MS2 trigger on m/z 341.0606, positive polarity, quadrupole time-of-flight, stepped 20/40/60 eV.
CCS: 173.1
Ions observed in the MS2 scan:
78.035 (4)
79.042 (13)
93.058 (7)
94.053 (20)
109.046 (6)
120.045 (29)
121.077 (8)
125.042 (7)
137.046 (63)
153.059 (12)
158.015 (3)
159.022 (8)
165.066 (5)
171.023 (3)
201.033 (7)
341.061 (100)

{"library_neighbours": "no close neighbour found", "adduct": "[M+H]+", "formula": "C14H13FN2O5S", "fragments": "201.033 C7H9N2O3S+; 159.022 C5H7N2O2S+; 79.042 C5H5N+", "diagnostic_ions": "109.046 = fluorobenzyl", "smiles": "O=C(O)C(CNS(=O)(=O)c1cccnc1)Oc1ccc(F)cc1", "name": "2-(4-fluorophenoxy)-3-(pyridine-3-sulfonamido)propanoic acid"}
